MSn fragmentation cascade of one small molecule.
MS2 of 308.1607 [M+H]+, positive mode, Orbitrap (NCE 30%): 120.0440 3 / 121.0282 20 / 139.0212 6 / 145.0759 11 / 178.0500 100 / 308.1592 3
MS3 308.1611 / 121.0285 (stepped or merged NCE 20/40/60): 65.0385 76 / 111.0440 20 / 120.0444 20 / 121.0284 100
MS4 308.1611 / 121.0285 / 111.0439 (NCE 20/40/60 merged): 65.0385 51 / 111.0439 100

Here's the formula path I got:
C15H22N3O4+, minus C8H17N3O2 gives C7H5O2+
formula	C15H21N3O4
smiles	CN(C)C1CN(C(=O)c2ccc(OCC(N)=O)cc2)CC1O
